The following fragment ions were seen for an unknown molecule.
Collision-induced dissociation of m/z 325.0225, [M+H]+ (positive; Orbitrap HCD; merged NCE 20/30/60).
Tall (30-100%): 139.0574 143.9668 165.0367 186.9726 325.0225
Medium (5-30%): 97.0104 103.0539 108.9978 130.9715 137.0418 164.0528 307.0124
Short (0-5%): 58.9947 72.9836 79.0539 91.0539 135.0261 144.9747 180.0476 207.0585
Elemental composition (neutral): C14H13ClN2OS2. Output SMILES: O=C(NN=Cc1ccc(Cl)s1)c1csc2c1CCCC2.
